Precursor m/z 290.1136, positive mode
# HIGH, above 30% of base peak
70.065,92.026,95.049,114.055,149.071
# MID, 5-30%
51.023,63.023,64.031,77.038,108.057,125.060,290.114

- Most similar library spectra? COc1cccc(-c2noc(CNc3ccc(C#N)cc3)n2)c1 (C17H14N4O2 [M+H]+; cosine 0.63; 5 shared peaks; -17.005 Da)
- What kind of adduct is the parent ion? [M+H]+
- What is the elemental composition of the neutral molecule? C14H15N3O4
- Fragment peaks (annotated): 149.071 C8H9N2O+; 114.055 C5H8NO2+; 70.065 C4H8N+
- Connectivity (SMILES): COc1cccc(-c2noc(N3CCCC3C(=O)O)n2)c1
- Instrument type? Orbitrap ID-X, MSn scans merged into one pseudo-MS2
- Energy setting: stepped or merged NCE 15/20/40/60
